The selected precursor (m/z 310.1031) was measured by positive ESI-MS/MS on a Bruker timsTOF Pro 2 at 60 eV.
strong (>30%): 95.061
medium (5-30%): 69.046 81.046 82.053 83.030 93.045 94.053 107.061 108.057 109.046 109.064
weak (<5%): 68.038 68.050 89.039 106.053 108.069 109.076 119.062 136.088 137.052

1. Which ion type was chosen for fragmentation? [M+H]+
2. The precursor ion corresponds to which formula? C14H17FN3O2S+
3. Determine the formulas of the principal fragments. 109.076 C6H9N2+, 109.046 C7H6F+, 108.069 C6H8N2+, 94.053 C5H6N2+, 82.053 C4H6N2+, 69.046 C3H5N2+, 68.050 C4H6N+
4. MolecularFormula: C14H16FN3O2S
5. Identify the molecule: 2-[1-(4-fluoro-3-methylbenzenesulfonyl)pyrrolidin-3-yl]-1H-imidazole
6. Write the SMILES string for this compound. c1cc(S(=O)(=O)N2CCC(c3ncc[nH]3)C2)cc(C)c1F
